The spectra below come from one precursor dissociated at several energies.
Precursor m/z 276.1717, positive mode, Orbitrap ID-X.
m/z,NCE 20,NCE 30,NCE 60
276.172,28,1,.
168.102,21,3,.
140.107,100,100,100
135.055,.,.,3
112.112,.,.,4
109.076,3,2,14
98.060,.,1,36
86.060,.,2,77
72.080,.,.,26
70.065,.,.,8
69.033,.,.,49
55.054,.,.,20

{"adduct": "[M+H]+", "fragments": "168.102 C9H14NO2+, 140.107 C8H14NO+, 109.076 C6H9N2+, 98.060 C5H8NO+, 86.060 C4H8NO+, 72.080 C4H10N+, 69.033 C4H5O+, 55.054 C4H7+", "formula": "C15H21N3O2", "smiles": "Cc1ccncc1NC(=O)C(C(C)C)N1CCCC1=O"}
